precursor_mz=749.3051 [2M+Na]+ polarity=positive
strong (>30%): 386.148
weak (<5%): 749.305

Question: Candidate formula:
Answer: C21H21N3O3
Question: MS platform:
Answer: Bruker timsTOF Pro 2
Question: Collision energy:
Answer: 20 eV
Question: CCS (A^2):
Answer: 270.0
